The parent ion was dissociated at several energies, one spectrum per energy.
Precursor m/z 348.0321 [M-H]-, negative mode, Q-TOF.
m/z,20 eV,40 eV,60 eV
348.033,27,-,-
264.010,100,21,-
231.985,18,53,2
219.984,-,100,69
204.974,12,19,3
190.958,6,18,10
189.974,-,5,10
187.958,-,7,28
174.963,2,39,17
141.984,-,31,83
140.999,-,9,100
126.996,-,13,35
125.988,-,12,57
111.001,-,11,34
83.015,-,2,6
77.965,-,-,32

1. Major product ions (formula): 264.010 C9H11ClNO4S-, 231.985 C8H7ClNO3S-, 219.984 C7H7ClNO3S-, 204.974 C7H6ClO3S-, 190.958 C6H4ClO3S-, 189.974 C6H5ClNO2S-, 187.958 C6H3ClNO2S-, 174.963 C6H4ClO2S-
2. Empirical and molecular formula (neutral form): C13H16ClNO6S
3. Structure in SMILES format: Clc1ccc(S(=O)(=O)N2CCOC(CC(=O)O)C2)c(OC)c1
